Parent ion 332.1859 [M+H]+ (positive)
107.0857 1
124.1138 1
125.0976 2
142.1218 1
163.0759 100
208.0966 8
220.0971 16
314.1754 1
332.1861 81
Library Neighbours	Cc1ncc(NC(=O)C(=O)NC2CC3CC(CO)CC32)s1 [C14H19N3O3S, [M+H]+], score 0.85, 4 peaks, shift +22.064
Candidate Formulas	C11H27ClFN5O3 (-0.1 ppm), C19H25NO4 (+0.8 ppm), C9H27Cl2N9 (+6.0 ppm); 27 CHNOPSFCl formulas within 10 ppm
Formula	C19H25NO4
Smiles	CC(C)(C(=O)NCC12CCCC1OCC2)c1ccc2c(c1)OCO2
Instrument	Bruker timsTOF Pro 2
Collision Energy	20 eV
Ccs	179.1
